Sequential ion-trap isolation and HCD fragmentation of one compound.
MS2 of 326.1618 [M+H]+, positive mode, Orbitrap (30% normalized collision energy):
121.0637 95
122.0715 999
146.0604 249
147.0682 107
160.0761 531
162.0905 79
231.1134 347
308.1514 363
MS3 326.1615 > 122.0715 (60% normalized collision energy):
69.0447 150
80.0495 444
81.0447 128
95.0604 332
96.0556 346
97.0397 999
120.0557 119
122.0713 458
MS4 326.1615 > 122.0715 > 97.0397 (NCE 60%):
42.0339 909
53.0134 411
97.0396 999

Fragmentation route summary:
C17H20N5O2+ -(C11H12N2O2)-> C6H8N3+
FORMULA: C17H19N5O2
CLASS: N-alkylindoles
SMILES: Cn1ccc2c(OCC(=O)NCCNc3ncccn3)cccc21
